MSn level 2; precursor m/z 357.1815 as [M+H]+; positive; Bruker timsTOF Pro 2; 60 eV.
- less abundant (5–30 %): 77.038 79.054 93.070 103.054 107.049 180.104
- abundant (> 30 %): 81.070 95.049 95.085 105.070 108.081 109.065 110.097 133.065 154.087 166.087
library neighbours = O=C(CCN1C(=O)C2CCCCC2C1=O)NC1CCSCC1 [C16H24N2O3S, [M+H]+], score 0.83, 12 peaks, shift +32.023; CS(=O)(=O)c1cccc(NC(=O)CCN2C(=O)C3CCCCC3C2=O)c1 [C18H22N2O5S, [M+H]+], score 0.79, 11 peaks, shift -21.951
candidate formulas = C20H24N2O4 (+1.7 ppm), C10H22F2N8O4 (+2.9 ppm), C18H21FN6O (-5.2 ppm), C13H29FN4O2S2 (+7.4 ppm), C17H25F5O2 (-9.1 ppm); 61 CHNOPSFCl formulas within 10 ppm
formula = C20H24N2O4
smiles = O=C(CCN1C(=O)C2CCCCC2C1=O)NC1COc2ccccc2C1
